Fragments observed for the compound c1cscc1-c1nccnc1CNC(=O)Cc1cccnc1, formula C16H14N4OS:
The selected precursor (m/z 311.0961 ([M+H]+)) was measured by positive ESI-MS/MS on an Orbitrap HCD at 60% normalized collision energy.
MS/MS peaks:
{65.0382, 5} {92.0490, 31} {120.0439, 100} {131.0600, 7} {134.0056, 4} {152.0161, 10} {175.0321, 70}
